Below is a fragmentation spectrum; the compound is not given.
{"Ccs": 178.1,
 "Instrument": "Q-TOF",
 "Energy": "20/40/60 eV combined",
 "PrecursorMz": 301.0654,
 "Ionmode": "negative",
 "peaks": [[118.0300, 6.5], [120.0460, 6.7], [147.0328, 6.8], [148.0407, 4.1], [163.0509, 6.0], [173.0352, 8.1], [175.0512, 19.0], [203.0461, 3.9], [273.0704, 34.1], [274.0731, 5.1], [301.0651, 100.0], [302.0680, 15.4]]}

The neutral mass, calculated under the [M-H]- assumption, is 301.0654 + 1.0073 = 302.0727 Da.
60 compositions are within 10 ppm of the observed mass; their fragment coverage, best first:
C15H14N2O3S +0.5 ppm, 82%
C8H14N8OS2 -1.7 ppm, 82%
C12H15FN2O4S -3.2 ppm, 82%
C10H9F3N6O2 -4.1 ppm, 82%
C12H12F2N2O5 +4.1 ppm, 82%
The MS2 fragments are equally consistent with C15H14N2O3S and with C8H14N8OS2; C15H14N2O3S is the formula (+0.5 ppm, RDBE 10).
Annotated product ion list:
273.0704 C14H13N2O2S-, loss of carbon monoxide (CO)
175.0512 C9H7N2O2-, loss of C6H6OS
173.0352 C9H5N2O2-, loss of C6H8OS
147.0328 C8H5NO2-, loss of C7H8NOS
120.0460 C7H6NO-, loss of C8H7NO2S
Pieces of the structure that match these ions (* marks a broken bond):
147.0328 *c1ccc2c(c1)OCC(=O)N2
Answer: 3-oxo-N-[2-(thiophen-3-yl)ethyl]-3,4-dihydro-2H-1,4-benzoxazine-7-carboxamide; C15H14N2O3S; C1(=O)COc2cc(C(=O)NCCc3ccsc3)ccc2N1
